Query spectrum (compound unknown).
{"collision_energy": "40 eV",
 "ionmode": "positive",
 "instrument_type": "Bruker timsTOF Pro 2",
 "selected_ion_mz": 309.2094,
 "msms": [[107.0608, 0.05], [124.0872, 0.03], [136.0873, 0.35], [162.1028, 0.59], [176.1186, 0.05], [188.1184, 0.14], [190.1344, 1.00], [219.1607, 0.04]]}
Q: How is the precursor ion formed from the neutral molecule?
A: [M+H]+
Q: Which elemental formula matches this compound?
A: C16H25FN4O
Q: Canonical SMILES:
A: Cc1cc(C)nc(N2CCCC(N(C)C(=O)C(C)(C)F)C2)n1
